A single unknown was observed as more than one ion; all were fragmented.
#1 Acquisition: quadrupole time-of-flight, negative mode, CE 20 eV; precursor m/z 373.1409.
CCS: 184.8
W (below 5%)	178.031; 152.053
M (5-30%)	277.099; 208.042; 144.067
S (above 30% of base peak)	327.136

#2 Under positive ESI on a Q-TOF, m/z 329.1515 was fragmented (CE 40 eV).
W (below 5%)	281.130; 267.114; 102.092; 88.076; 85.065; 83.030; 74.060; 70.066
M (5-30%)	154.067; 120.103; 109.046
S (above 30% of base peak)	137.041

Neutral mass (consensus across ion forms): 328.1427 from 373.1409 as [M+HCOO]-, 328.1442 from 329.1515 as [M+H]+
{"formula": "C15H21FN2O5", "fragments": "from the [M+H]+ precursor, 154.067 C8H9FNO+; 137.041 C8H6FO+; 120.103 C5H14NO2+; 109.046 C7H6F+; 74.060 C3H8NO+", "name": "1-[(6-fluoro-2,4-dihydro-1,3-benzodioxin-8-yl)methyl]-3-(1-hydroxy-4-methoxybutan-2-yl)urea", "smiles": "COCCC(CO)NC(=O)NCc1cc(F)cc2c1OCOC2"}
